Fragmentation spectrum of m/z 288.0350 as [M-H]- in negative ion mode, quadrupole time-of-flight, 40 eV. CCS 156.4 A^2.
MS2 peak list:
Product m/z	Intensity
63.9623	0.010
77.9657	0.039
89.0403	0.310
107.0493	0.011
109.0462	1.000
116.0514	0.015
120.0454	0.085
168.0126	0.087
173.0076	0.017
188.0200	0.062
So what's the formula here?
C11H12FNO5S
Structure, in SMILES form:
Cc1cccc(F)c1S(=O)(=O)N1CC(O)(C(=O)O)C1
